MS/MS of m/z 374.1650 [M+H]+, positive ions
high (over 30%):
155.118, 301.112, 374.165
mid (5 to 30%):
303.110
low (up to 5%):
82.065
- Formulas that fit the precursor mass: C18H23N5O2S (+1.3 ppm), C15H30ClFNO4P (-2.1 ppm), C13H18F3N9O (-2.5 ppm), C14H31NO6S2 (-4.2 ppm), C16H22F3N5S (+7.8 ppm); 75 CHNOPSFCl formulas within 10 ppm
- Chemical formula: C18H23N5O2S
- 2D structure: Cc1ccc(NC(=O)c2nnc(CN3CCCC3C(=O)N(C)C)s2)cc1
- Instrument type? Bruker timsTOF Pro 2
- Energy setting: 20 eV
- Collision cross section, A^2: 197.8
